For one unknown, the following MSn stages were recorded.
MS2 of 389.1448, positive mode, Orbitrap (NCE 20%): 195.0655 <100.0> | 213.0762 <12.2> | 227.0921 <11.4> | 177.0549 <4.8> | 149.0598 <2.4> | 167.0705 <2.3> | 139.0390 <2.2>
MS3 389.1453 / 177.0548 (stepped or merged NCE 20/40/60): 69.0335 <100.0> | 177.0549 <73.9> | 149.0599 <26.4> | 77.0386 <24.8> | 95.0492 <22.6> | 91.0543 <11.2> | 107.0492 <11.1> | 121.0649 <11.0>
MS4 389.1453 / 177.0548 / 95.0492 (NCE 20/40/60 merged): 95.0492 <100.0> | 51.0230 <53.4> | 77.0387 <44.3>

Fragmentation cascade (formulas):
C17H25O10+, minus C7H16O7 gives C10H9O3+, minus C4H2O2 gives C6H7O+
adduct	[M+H]+
formula	C17H24O10
name	Verbenalin
smiles	COC(=O)C1=COC(OC2OC(CO)C(O)C(O)C2O)C2C(C)CC(=O)C12
